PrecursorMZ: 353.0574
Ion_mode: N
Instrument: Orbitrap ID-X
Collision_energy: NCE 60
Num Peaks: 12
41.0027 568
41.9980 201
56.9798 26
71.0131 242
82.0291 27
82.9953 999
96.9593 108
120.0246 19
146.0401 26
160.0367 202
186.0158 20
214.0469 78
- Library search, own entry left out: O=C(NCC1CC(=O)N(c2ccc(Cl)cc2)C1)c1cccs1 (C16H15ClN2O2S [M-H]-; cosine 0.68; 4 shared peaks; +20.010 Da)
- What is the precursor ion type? [M-H]-
- Calculate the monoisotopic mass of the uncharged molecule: 354.0650
- what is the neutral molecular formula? C16H13F3N2O2S
- Looking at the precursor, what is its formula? C16H12F3N2O2S-
- To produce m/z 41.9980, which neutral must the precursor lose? C15H12F3NOS
- Output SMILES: c1ccc(C(F)(F)F)c(NC(=O)C2CN(C(=O)c3cccs3)C2)c1
